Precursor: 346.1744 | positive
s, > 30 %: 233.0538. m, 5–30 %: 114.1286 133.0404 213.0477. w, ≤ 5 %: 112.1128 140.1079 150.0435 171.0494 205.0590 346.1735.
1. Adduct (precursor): [M+H]+
2. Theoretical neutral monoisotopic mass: 345.1664
3. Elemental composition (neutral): C16H22F3N3O2
4. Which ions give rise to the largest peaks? 233.0538 C9H8F3N2O2+, 213.0477 C9H7F2N2O2+, 114.1286 C7H16N+
5. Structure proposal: O=C(NCc1ccnc(OCC(F)(F)F)c1)N1CCCCCCC1
6. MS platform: Bruker timsTOF Pro 2
7. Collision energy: 40 eV
8. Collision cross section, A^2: 180.7
